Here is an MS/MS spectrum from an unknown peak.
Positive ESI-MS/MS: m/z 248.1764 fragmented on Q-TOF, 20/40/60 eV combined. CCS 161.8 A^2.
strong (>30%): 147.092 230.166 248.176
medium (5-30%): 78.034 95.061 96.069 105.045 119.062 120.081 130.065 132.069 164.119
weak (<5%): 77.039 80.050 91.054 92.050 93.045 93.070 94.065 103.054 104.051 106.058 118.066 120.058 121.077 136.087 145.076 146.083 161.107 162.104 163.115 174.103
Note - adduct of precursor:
[M+H]+
Which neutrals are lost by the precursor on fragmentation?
H2O (water) to 230.166
What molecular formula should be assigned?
C14H21N3O
SMILES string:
CCC(C)C(=O)Nc1ccc(N2CCCC2)cn1
